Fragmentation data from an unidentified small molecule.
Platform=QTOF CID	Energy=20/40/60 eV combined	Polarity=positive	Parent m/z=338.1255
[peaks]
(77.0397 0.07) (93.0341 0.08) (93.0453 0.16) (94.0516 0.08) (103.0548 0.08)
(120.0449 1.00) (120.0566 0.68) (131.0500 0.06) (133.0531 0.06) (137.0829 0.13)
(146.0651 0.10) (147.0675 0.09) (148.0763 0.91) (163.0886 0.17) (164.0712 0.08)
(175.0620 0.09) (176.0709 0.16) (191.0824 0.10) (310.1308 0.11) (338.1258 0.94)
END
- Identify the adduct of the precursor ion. [M+H]+
- Enter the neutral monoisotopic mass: 337.1175
- Precursor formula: C17H16N5O3+
- Major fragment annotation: 176.0709 C10H10NO2+, 148.0763 C9H10NO+, 120.0449 C7H6NO+
- Assign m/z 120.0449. C7H6NO+
- Loss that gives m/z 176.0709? C7H6N4O
- Class-specific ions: 77.0397 = phenyl
- Elemental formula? C17H15N5O3
- Total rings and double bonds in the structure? 13
- Substructure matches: lactam; benzene ring; pyrimidine
- Elucidated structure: Cc1ccnc(-c2noc(CN3C(=O)C(C)Oc4ccccc43)n2)n1
- Name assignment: 2-methyl-4-{[3-(4-methylpyrimidin-2-yl)-1,2,4-oxadiazol-5-yl]methyl}-3,4-dihydro-2H-1,4-benzoxazin-3-one
